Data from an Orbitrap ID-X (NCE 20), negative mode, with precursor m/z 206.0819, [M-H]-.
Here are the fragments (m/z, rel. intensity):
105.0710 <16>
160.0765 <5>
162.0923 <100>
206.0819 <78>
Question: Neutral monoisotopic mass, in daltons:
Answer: 207.0895
Question: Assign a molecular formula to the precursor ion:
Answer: C11H12NO3-
Question: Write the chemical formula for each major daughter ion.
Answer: 162.0923 C10H12NO-, 160.0765 C10H10NO-, 105.0710 C8H9-
Question: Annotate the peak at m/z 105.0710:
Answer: C8H9-
Question: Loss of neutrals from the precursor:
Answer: CO2 (carbon dioxide) to 162.0923; CH2O2 (formic acid (or H2O + CO)) to 160.0765
Question: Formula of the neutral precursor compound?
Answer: C11H13NO3
Question: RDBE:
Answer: 6
Question: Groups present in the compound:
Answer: carboxylic acid; amide; benzene ring
Question: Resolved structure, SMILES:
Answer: Cc1cc(C)cc(C(=O)NCC(=O)O)c1
Question: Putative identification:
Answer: 3,5-dimethylbenzoic acid glycine
